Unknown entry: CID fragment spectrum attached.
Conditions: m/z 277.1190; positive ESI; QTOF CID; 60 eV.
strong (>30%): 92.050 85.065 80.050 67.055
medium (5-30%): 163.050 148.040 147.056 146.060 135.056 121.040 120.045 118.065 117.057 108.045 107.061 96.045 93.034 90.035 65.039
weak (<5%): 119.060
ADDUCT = [M+H]+
FORMULA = C14H16N2O4
GROUPS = amide; lactam; benzene ring
SMILES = O=C1COc2c(cccc2NC(=O)C2CCCCO2)N1
NAME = N-(3-oxo-3,4-dihydro-2H-1,4-benzoxazin-8-yl)oxane-2-carboxamide
